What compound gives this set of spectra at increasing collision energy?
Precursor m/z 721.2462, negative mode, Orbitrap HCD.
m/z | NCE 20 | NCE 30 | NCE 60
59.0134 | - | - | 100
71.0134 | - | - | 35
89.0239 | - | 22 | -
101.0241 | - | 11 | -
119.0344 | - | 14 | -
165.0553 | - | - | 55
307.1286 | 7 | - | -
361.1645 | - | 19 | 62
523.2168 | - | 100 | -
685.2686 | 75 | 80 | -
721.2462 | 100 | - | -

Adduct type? [M+Cl]-. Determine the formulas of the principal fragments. 685.2686 C32H45O16-, 119.0344 C4H7O4-, 101.0241 C4H5O3-, 89.0239 C3H5O3-, 71.0134 C3H3O2-, 59.0134 C2H3O2-. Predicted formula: C32H46O16. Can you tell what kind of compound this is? Lignans, neolignans and related compounds > Lignan glycosides. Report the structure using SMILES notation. Oc1ccc(CC(COC2OC(CO)C(O)C(O)C2O)C(COC2OC(CO)C(O)C(O)C2O)Cc2ccc(O)c(OC)c2)cc1OC. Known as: Secoisolariciresinol diglucoside. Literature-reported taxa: Linum usitatissimum.
